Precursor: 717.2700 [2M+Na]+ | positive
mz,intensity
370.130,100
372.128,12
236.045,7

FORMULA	C18H22ClN3O2
SMILES	COc1cccc(Cl)c1CC(=O)N(C)C1CCCc2c1cnn2C
NAME	2-(2-chloro-6-methoxyphenyl)-N-methyl-N-(1-methyl-4,5,6,7-tetrahydro-1H-indazol-4-yl)acetamide
INSTRUMENT	Bruker timsTOF Pro 2
COLLISION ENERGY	40 eV
CCS	245.1
